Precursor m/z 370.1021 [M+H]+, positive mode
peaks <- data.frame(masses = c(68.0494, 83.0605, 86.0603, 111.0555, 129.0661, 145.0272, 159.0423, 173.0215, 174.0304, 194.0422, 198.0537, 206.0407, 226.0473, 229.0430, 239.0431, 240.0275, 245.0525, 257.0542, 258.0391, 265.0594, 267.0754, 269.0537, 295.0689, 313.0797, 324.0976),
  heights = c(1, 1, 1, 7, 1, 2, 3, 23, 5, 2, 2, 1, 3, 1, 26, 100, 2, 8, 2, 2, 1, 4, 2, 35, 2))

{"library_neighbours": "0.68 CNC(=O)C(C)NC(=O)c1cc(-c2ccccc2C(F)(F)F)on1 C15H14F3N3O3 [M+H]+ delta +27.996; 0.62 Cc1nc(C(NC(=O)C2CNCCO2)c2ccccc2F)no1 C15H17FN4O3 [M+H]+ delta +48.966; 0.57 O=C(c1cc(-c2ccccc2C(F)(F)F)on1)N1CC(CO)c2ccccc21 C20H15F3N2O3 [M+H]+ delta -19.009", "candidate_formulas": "C16H14F3N3O4 (+3.2 ppm), C13H21ClFN3O4S (+6.2 ppm), C11H21ClFN7S2 (-6.6 ppm), C8H22Cl2FN7O2S (+8.5 ppm); 125 CHNOPSFCl formulas within 10 ppm", "formula": "C16H14F3N3O4", "fragments": "313.0797 C14H12F3N2O3+; 269.0537 C12H8F3N2O2+; 257.0542 C11H8F3N2O2+; 240.0275 C11H5F3NO2+; 239.0431 C11H6F3N2O+; 111.0555 C5H7N2O+", "smiles": "O=C1CN(C(=O)c2cc(-c3ccccc3C(F)(F)F)on2)CC(CO)N1", "instrument": "Bruker timsTOF Pro 2", "collision_energy": "40 eV", "ccs": "185.4"}
